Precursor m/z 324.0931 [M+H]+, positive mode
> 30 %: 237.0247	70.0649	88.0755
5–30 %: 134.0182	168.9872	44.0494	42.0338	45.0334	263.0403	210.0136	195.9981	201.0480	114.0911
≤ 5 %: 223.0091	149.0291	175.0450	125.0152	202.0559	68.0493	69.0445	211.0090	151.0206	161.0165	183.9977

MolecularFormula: C15H18ClN3OS. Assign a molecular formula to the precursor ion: C15H19ClN3OS+. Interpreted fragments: 237.0247 C11H10ClN2S+; 88.0755 C4H10NO+; 70.0649 C4H8N+. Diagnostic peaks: 125.0152 = chlorobenzyl. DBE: 8. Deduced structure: OCCN1CCN(c2nc(-c3ccc(Cl)cc3)cs2)CC1. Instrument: Orbitrap ID-X. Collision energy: NCE 60.
